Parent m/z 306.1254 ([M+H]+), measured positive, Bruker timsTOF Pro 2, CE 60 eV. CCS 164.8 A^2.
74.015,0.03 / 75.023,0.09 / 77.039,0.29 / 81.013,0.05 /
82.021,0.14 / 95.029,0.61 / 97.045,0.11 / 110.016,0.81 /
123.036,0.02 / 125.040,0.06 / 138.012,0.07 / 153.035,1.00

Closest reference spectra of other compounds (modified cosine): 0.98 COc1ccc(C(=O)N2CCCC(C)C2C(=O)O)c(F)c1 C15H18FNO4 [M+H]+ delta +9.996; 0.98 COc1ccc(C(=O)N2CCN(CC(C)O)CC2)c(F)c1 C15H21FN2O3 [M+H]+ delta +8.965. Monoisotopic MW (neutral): 305.1176. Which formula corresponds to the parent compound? C15H16FN3O3. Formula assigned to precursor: C15H17FN3O3+. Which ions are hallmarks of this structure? 77.039 = phenyl. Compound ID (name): 3-[1-(2-fluoro-4-methoxybenzoyl)pyrrolidin-2-yl]-5-methyl-1,2,4-oxadiazole. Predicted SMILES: COc1ccc(C(=O)N2CCCC2c2noc(C)n2)c(F)c1.
